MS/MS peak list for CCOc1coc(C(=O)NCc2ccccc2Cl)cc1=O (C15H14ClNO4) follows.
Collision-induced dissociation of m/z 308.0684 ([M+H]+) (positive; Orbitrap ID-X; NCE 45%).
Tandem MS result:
Big peaks, > 30 % | 113.0227 [C5H5O3+],125.0146 [C7H6Cl+],280.0370 [C13H11ClNO4+]
Mid-size peaks, 5–30 % | 140.0256 [C7H7ClN+]
